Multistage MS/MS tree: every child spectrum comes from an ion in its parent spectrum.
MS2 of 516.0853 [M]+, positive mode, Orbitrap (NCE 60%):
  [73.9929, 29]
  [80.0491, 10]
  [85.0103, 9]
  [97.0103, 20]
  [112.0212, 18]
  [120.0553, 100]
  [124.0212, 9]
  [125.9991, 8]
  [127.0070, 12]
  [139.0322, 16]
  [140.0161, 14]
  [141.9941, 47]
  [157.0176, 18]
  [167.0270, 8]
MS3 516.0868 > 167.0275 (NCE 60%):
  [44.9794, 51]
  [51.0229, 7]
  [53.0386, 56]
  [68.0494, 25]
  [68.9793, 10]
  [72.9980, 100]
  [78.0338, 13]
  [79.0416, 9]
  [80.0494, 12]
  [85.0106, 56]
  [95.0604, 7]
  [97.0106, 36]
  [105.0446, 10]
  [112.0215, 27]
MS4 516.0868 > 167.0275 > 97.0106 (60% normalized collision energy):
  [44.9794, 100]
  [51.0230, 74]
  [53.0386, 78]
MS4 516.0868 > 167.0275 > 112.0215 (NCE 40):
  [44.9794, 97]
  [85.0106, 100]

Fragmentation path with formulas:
C19H18N9O5S2+ -(C12H11N7O4S)-> C7H7N2OS+ -(C2HNO)-> C5H6NS+
Anyone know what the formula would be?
C19H18N9O5S2+
Canonical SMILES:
CON=C(C(=O)NC1C(=O)N2C(C(=O)O)=C(C[n+]3ccn4ncccc43)CSC12)c1nsc(N)n1
Molecule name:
Cefozopran
